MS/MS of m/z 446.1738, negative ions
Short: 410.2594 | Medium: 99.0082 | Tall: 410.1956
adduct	[M+Cl]-
neutral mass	411.2046
candidate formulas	C24H29NO5 (-0.4 ppm), C17H35ClN3O4P (-2.4 ppm), C17H26FN7O4 (+3.3 ppm), C14H30ClF4N5O2 (+4.8 ppm), C18H34ClNO7 (+4.9 ppm); 37 CHNOPSFCl formulas within 5 ppm
formula	C24H29NO5
fragments	410.1956 C24H28NO5-; 99.0082 C4H3O3-
neutral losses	ClH (hydrogen chloride) to 410.1956
class	Benzenoids > Benzene and substituted derivatives > Biphenyls and derivatives
smiles	CCOC(=O)C(C)CC(Cc1ccc(-c2ccccc2)cc1)NC(=O)CCC(=O)O
name	Sacubitril
instrument	Orbitrap ID-X
collision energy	15% (normalized)
